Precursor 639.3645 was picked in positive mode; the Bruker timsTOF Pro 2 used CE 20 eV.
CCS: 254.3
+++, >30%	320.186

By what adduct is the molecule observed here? [2M+H]+. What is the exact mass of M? 319.1784. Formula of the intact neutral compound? C18H25NO4.
